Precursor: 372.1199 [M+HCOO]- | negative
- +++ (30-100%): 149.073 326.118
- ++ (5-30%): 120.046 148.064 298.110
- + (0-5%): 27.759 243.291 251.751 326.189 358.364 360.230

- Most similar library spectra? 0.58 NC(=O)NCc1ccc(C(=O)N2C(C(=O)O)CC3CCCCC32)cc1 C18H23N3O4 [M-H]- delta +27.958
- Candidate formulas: C17H17N3O4 (-0.6 ppm), C10H19F6N3S (+4.0 ppm), C20H16F3N (-5.5 ppm); 52 CHNOPSFCl formulas within 10 ppm
- Neutral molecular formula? C17H17N3O4
- MS2 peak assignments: 326.118 C17H16N3O4-; 149.073 C8H9N2O-; 148.064 C8H8N2O-; 120.046 C7H6NO-
- Identify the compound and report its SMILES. CC1CN(C(=O)COc2ccc(C(N)=O)cc2)c2cccnc2O1
- MS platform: Bruker timsTOF Pro 2
- Which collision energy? 20 eV
- CCS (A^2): 186.8
